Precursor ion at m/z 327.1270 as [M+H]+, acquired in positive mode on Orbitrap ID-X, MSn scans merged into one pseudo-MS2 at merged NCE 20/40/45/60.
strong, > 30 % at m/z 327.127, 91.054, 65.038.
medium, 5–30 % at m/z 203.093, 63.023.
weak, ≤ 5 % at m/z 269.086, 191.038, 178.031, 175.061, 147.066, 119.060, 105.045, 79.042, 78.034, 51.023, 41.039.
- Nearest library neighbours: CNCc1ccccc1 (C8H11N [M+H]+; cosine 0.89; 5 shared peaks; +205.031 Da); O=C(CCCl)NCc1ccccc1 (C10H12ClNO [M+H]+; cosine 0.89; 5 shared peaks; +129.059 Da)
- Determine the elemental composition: C17H18N4OS
- Determine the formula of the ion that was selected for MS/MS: C17H19N4OS+
- Structure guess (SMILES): OCCCn1c(SCc2ccccc2)nnc1-c1cccnc1
